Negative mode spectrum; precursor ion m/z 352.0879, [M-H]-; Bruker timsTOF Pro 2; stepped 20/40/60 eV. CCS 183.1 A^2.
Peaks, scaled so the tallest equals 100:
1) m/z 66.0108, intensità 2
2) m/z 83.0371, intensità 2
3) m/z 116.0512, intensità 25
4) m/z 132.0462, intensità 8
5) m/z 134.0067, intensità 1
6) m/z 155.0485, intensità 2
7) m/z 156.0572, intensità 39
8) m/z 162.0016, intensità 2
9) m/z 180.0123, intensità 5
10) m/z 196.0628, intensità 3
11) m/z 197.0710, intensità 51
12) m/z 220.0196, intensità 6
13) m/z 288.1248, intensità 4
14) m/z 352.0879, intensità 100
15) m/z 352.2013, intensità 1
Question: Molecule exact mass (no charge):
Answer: 353.0946
Question: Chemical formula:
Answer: C17H15N5O2S
Question: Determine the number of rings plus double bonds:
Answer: 13
Question: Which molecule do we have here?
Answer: N-(4-benzyl-4H-1,2,4-triazol-3-yl)-4-cyano-2-methylbenzene-1-sulfonamide
Question: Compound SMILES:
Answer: Cc1cc(C#N)ccc1S(=O)(=O)Nc1nncn1Cc1ccccc1
